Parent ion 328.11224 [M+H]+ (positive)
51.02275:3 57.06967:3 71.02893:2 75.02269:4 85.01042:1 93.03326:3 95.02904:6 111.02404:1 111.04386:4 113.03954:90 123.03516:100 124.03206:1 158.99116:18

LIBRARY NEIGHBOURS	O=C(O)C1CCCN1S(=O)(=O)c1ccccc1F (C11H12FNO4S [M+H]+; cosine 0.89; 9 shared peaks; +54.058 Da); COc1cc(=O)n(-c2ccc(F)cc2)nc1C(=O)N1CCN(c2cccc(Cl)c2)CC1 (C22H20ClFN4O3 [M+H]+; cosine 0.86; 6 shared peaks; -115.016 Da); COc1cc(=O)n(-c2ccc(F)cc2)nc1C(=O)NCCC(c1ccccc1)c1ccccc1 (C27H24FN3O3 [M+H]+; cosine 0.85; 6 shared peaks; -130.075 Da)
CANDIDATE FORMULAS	C25H13N (+0.5 ppm), C14H18FN3O3S (-1.0 ppm), C8H17F4N3O6 (-1.2 ppm), C9H18F5N3O2S (+3.0 ppm); 26 CHNOPSFCl formulas within 5 ppm
FORMULA	C14H18FN3O3S
PRECURSOR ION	C14H19FN3O3S+
FRAGMENTS	158.99116 C6H4FO2S+, 95.02904 C6H4F+, 75.02269 C6H3+
SMILES	CN(Cc1noc(C(C)(C)C)n1)S(=O)(=O)c1ccc(F)cc1
INSTRUMENT	Orbitrap ID-X
COLLISION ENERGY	NCE 60
